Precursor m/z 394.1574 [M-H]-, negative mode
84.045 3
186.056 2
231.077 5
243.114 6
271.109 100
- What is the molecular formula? C22H22FN3O3
- Label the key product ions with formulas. 271.109 C15H15N2O3-, 243.114 C14H15N2O2-, 231.077 C12H11N2O3-, 84.045 C4H6NO-
- Detected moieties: amide, lactam, benzene ring, aryl fluoride
- Give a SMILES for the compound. O=C(Nc1ccc(CN2CCCC2=O)cc1)C1CC(=O)N(c2ccccc2F)C1
- Instrument: Orbitrap ID-X
- CE: NCE 30
